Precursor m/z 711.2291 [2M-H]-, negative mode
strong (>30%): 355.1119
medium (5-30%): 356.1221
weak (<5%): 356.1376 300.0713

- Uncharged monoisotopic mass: 356.1195
- Which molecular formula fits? C19H20N2O3S
- Groups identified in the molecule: amide; sulfonamide; benzene ring
- Propose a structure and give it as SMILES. O=C(c1cccc(S(=O)(=O)NC2CC2)c1)N1CCc2ccccc2C1
- Instrument: Bruker timsTOF Pro 2
- CE: 40 eV
- Collision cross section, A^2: 253.7
